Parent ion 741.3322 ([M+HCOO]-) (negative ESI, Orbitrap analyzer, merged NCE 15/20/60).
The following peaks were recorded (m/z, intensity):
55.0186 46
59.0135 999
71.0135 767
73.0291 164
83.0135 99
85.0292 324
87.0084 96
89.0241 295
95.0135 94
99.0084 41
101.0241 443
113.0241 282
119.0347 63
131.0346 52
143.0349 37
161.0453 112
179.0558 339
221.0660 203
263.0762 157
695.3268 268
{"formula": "C35H52O14", "smiles": "CC12CCC(OC3OC(CO)C(O)C(OC4OC(CO)C(O)C(O)C4O)C3O)CC1=CCC1C2CCC2(C)C(=C3COC(=O)C3)CCC12O"}
